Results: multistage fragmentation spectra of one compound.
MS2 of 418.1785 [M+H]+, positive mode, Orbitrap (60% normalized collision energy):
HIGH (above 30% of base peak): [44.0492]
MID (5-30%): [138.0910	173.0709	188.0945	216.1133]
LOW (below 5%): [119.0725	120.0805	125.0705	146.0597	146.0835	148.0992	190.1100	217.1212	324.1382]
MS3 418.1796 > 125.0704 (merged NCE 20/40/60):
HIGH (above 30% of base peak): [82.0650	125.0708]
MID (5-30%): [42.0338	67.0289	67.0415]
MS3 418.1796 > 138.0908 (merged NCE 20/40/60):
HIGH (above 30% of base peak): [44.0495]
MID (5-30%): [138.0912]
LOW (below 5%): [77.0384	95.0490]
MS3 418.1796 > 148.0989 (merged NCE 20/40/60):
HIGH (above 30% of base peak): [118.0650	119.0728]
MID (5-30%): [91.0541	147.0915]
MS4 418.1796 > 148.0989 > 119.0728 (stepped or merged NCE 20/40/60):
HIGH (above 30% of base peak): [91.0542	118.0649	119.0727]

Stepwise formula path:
C21H28N3O4S+ -(C13H16N2O3S)-> C8H12NO+
C21H28N3O4S+ -(C12H16NO4S)-> C9H12N2+ -(CH3N)-> C8H9N+
Chemical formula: C21H27N3O4S
Structure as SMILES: CCCS(=O)(=O)N1CCc2ccc(NC(=O)NCCOc3ccccc3)cc2C1
